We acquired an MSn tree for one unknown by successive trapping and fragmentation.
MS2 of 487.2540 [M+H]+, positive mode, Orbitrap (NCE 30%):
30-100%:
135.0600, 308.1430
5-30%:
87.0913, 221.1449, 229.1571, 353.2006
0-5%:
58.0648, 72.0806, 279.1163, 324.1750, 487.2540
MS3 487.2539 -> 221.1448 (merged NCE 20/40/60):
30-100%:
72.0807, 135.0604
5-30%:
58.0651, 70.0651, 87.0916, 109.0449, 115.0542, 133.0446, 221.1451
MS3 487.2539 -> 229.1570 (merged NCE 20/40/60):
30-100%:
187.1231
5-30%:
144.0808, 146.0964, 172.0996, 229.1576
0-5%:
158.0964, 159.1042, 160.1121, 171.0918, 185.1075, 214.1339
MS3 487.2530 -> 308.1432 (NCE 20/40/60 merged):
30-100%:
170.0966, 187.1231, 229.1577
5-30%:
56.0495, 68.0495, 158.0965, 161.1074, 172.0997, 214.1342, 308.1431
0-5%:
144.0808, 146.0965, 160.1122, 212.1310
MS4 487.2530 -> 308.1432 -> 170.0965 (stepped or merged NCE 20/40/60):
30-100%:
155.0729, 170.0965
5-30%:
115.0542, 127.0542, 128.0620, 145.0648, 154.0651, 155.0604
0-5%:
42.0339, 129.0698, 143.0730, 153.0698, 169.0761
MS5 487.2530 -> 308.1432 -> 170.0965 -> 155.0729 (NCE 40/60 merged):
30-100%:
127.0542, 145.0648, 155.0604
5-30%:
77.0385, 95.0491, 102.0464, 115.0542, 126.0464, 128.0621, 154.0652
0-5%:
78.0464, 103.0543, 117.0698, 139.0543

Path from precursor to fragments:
C26H36FN4O2S+ -(C13H18N2O2S)-> C13H18FN2+
C26H36FN4O2S+ -(C12H17FNO2S)-> C14H19N3+
Molecular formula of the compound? C26H35FN4O2S. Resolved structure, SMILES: c12c(F)cccc1CCC2N1CC(c2ccc(N3CCN(S(C)(=O)=O)CC3)cc2)C(N(C)C)C1.
